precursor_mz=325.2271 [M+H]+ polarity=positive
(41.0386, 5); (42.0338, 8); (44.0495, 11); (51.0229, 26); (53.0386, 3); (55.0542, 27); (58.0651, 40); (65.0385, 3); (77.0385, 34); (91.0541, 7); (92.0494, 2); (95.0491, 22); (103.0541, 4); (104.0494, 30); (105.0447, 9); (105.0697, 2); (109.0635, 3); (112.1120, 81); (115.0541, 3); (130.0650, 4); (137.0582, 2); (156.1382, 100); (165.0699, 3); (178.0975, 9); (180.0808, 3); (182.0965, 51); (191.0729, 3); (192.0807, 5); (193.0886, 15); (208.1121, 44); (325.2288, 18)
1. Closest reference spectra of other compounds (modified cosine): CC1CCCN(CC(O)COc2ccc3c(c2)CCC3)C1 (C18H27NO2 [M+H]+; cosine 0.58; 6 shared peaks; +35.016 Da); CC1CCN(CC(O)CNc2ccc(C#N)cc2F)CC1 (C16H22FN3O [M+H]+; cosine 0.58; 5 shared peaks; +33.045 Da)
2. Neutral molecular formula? C21H28N2O
3. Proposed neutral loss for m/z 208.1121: C6H15NO
4. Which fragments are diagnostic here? 77.0385 = phenyl
5. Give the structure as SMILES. OC(CN1CCCCCC1)CN(c1ccccc1)c1ccccc1
6. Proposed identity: 1-(1-azepanyl)-3-(diphenylamino)-2-propanol
7. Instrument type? Orbitrap ID-X, MSn scans merged into one pseudo-MS2
8. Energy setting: merged NCE 20/30/40/60
